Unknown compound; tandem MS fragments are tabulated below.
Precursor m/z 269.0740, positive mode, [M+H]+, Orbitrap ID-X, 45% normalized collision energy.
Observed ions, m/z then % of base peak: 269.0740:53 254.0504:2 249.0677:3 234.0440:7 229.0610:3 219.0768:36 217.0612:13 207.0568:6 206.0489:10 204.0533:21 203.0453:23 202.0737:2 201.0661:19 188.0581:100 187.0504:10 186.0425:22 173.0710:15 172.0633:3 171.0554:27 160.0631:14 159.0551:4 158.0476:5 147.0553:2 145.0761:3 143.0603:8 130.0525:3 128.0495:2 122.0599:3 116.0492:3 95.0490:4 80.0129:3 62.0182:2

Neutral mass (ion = [M+H]+): 269.0740 - 1.0073 = 268.0667 Da.
There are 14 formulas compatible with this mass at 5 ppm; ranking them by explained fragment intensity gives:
C12H10F2N2O3 +2.9 ppm, 97%
C10H12F4N2S +3.7 ppm, 29%
C15H12N2OS -1.2 ppm, 25%
Second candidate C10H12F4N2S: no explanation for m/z 171.0554. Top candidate C12H10F2N2O3: C10H7N2O+.
Note: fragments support C12H10F2N2O3 best. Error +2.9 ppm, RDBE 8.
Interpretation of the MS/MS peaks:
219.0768 C11H11N2O3+, loss of CF2
204.0533 C10H8N2O3+, loss of C2H3F2
203.0453 C10H7N2O3+, loss of C2H4F2
201.0661 C11H9N2O2+, loss of CH2F2O
188.0581 C10H8N2O2+, loss of C2H3F2O
186.0425 C10H6N2O2+, loss of C2H5F2O
171.0554 C10H7N2O+, loss of C2H4F2O2
Compound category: Pyridazines and derivatives
The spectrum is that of zardaverine, C12H10F2N2O3, SMILES COc1cc(-c2ccc(=O)[nH]n2)ccc1OC(F)F.
